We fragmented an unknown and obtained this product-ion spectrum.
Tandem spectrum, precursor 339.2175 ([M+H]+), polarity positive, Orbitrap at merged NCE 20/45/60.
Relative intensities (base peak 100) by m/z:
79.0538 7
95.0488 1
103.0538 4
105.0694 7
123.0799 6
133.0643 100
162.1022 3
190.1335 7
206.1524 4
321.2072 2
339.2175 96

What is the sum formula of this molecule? C20H26N4O
Substructures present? amide; aniline nitrogen; benzene ring; piperidine; pyrimidine
Inferred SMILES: CCc1ccc(C(=O)NCc2cc(C)nc(N3CCCCC3)n2)cc1
